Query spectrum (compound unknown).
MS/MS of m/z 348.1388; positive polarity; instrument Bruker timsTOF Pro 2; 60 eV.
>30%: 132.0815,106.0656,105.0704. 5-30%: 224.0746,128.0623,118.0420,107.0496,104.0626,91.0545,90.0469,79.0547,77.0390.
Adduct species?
[M+H]+
Neutral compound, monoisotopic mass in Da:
347.1304
Assign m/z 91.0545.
C7H7+
Which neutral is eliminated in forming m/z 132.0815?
C8H12N2O3S
Which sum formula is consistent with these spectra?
C17H21N3O3S
Which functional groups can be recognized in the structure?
amide; benzene ring; pyrazole
Structure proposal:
Cc1cc(C)n(Cc2ccc(C(=O)NC3CCS(=O)(=O)C3)cc2)n1
